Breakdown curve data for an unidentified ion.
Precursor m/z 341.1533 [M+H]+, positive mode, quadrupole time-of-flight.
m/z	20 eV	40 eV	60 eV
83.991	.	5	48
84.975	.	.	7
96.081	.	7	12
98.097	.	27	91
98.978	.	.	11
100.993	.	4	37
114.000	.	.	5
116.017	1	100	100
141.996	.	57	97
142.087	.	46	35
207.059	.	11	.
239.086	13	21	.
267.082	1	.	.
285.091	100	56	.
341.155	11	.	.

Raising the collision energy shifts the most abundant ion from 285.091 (C12H17N2O4S+) to 116.017 (C4H6NOS+).
fragments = 285.091 C12H17N2O4S+; 239.086 C11H15N2O2S+; 207.059 C10H11N2OS+; 142.087 C7H12NO2+; 141.996 C5H4NO2S+; 116.017 C4H6NOS+; 100.993 C3H3NOS+; 98.978 C3HNOS+
formula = C16H24N2O4S
smiles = O(C)c1cc(C(=O)N2CCCC(C)C2C(=O)OC(C)(C)C)sn1
